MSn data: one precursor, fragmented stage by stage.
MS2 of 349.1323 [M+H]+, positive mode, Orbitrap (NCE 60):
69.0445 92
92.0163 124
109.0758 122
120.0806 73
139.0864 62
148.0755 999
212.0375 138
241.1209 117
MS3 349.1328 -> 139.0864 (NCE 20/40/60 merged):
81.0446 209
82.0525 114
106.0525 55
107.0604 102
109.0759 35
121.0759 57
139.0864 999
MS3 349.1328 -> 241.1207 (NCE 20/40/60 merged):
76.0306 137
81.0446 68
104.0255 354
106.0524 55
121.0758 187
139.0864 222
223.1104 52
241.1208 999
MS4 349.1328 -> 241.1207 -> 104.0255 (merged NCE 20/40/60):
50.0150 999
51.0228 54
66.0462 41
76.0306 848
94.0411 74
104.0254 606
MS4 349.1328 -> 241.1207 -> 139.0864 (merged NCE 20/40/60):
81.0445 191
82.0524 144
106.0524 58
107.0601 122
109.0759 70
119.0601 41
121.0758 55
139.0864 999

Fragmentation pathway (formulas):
C16H21N4O3S+ -(C2H6NO2S)-> C14H15N3O+ -(C7H11N3)-> C7H4O+
FORMULA: C16H20N4O3S
NAME: 4-{3-[(1H-imidazol-1-yl)methyl]azetidine-1-carbonyl}-N,N-dimethylbenzene-1-sulfonamide
SMILES: CN(C)S(=O)(=O)c1ccc(C(=O)N2CC(Cn3ccnc3)C2)cc1
